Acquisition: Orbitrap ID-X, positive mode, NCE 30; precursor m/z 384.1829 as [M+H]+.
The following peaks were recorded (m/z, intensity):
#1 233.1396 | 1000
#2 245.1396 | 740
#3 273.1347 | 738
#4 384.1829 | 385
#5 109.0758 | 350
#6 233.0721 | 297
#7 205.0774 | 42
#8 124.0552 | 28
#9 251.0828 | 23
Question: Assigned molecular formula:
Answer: C20H22FN5O2
Question: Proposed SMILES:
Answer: CCCc1cc(=O)n(CC(=O)Nc2cccc(F)c2)c(-n2nc(C)cc2C)n1
